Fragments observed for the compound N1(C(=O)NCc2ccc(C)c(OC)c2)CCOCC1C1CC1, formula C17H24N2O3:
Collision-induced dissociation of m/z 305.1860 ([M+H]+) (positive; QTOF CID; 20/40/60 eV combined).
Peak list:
77.0392|12(C6H5+) 79.0548|6(C6H7+) 86.0607|3(C4H8NO+) 91.0547|12(C7H7+) 92.0621|6(C7H8+) 103.0547|10(C8H7+) 105.0704|13(C8H9+) 120.0573|13(C8H8O+) 124.0761|3(C7H10NO+) 128.1074|18(C7H14NO+) 135.0808|100(C9H11O+) 154.0867|2(C8H12NO2+) 171.1132|8(C8H15N2O2+) 221.1286|3(C12H17N2O2+) 305.1864|25(C17H25N2O3+)
Collision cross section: 175.9
